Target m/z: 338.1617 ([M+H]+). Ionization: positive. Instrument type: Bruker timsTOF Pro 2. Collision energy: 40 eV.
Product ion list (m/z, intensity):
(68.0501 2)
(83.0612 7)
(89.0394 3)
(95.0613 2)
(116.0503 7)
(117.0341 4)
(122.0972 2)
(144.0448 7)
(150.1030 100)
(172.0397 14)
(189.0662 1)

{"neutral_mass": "337.1539", "precursor_ion": "C18H20N5O2+", "formula": "C18H19N5O2", "smiles": "CCc1nc2n(n1)CCCC2NC(=O)c1ocnc1-c1ccccc1"}
